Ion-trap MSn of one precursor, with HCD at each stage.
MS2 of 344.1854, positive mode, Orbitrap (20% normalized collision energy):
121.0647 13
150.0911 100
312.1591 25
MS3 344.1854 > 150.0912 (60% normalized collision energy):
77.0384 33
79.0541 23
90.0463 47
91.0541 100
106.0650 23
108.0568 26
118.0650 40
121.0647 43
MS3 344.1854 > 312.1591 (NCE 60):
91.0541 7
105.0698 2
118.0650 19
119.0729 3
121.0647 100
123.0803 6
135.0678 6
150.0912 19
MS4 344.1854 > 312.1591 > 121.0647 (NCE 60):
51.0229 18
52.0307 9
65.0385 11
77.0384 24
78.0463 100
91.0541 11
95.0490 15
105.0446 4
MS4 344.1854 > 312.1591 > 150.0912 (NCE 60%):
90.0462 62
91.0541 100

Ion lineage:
C20H26NO4+ -(C11H14O3)-> C9H12NO+
C20H26NO4+ -(CH4O)-> C19H22NO3+ -(C11H13NO2)-> C8H9O+
C20H26NO4+ -(CH4O)-> C19H22NO3+ -(C10H10O2)-> C9H12NO+
Which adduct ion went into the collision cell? [M+H]+. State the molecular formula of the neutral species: C20H25NO4. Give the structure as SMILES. COc1ccc(CCC(=O)NCC(OC)c2cccc(OC)c2)cc1.
